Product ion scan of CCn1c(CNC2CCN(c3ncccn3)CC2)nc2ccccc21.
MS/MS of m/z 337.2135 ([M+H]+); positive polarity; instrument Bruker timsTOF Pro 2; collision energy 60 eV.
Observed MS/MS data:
162.1030/0.052 C9H12N3+|159.0922/0.554 C10H11N2+|147.0923/0.415 C9H11N2+|144.0683/0.061 C9H8N2+|134.0719/0.289 C7H8N3+|133.0758/0.069 C8H9N2+|131.0609/0.478 C8H7N2+|122.0719/0.144 C6H8N3+|119.0609/1.000 C7H7N2+|118.0654/0.239|118.0528/0.061 C7H6N2+|117.0580/0.111|108.0564/0.292 C5H6N3+|106.0402/0.066 C5H4N3+|104.0504/0.127|92.0500/0.184 C6H6N+|91.0550/0.244|79.0295/0.075 C4H3N2+|77.0394/0.067 C6H5+|70.0660/0.060 C4H8N+
